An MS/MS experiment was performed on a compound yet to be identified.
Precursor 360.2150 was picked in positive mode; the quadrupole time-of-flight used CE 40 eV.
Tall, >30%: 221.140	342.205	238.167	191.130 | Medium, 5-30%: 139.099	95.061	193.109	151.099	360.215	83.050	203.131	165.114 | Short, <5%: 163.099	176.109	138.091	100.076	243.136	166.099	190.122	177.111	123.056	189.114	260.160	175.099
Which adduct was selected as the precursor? [M+H]+. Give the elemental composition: C17H25N7O2. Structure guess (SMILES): CN(C)c1cc(NC2COCCC2NC(=O)Cc2cnn(C)c2)ncn1. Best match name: N-[(3S,4S)-3-{[6-(dimethylamino)pyrimidin-4-yl]amino}oxan-4-yl]-2-(1-methyl-1H-pyrazol-4-yl)acetamide.
